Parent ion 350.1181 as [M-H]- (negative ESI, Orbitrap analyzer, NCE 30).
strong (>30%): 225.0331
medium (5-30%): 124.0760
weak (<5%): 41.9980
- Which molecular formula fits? C16H21N3O4S
- SMILES: CCC1=C(C)CN(C(=O)NCCc2ccc(S(N)(=O)=O)cc2)C1=O
